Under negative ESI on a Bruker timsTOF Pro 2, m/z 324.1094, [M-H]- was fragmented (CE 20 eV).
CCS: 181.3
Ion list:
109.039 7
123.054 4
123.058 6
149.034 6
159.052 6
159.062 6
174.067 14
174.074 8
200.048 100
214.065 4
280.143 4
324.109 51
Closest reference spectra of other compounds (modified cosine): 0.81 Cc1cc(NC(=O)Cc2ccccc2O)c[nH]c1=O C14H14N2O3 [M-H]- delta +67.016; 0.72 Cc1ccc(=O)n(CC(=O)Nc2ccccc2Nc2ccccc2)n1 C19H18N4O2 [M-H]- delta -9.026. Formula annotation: C16H15N5O3. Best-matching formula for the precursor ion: C16H14N5O3-. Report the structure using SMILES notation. Cc1ccc(=O)n(Cc2nc(CC(=O)Nc3ccccc3)no2)n1.
